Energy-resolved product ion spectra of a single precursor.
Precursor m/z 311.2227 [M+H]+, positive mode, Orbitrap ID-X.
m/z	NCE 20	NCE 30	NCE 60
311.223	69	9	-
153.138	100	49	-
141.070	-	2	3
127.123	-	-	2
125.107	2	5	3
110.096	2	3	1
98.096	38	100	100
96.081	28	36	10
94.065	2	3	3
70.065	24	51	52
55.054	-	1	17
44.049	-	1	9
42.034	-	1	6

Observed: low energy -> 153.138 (C9H17N2+) base peak; high energy -> 98.096 (C6H12N+) base peak.
Which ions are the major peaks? 153.138 C9H17N2+; 98.096 C6H12N+; 96.081 C6H10N+; 70.065 C4H8N+; 55.054 C4H7+. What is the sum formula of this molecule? C19H26N4. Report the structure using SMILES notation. C1CC1c1nc2ccccc2n1C1CN(C2CCN(C)CC2)C1.
